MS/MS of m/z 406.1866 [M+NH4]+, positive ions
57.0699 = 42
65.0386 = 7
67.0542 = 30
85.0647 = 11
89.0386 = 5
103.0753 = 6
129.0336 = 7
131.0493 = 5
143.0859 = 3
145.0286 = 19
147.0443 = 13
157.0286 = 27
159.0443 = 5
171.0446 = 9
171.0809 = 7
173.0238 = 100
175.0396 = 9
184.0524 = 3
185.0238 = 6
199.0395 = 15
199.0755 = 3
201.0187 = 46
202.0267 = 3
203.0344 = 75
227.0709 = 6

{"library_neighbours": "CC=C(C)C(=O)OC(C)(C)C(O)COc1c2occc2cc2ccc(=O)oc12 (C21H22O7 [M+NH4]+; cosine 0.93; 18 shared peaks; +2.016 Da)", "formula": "C21H24O7", "class": "Phenylpropanoids and polyketides > Coumarins and derivatives > Furanocoumarins", "smiles": "CC(C)CC(=O)OC(COc1c2occc2cc2ccc(=O)oc12)C(C)(C)O", "name": "Heraclenol 2'-O-isovalerate", "instrument": "Orbitrap ID-X", "collision_energy": "NCE 60"}
